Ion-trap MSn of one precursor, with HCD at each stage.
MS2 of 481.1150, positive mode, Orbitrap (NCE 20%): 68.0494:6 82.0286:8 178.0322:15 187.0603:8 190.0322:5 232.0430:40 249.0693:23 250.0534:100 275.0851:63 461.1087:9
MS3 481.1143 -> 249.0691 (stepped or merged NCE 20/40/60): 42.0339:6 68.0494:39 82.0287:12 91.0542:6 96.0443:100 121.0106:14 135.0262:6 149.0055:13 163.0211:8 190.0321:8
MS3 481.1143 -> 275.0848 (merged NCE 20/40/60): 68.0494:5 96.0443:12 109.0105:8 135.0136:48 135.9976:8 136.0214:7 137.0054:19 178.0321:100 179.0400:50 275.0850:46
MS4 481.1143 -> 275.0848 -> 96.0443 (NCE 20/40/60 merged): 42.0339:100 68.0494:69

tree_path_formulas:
C21H20F3N4O4S+ -(C9H7F3N2O2)-> C12H13N2O2S+
C21H20F3N4O4S+ -(C7H5F3N2O2)-> C14H15N2O2S+ -(C9H9NOS)-> C5H6NO+
ADDUCT: [M+H]+
FORMULA: C21H19F3N4O4S
SMILES: Cc1cc(CSc2ccccc2C(=O)NCCNc2ccc(C(F)(F)F)cc2[N+](=O)[O-])on1
